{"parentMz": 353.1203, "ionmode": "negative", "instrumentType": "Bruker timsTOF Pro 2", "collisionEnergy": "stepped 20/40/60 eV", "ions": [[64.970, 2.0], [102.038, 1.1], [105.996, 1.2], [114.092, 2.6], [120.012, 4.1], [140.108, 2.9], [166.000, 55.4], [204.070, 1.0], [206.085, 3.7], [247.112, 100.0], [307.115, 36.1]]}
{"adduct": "[M+HCOO]-", "formula": "C12H24N2O3S2", "smiles": "O=S(=O)(CCNC(=O)C(CC)CC)N1CCSCC1"}
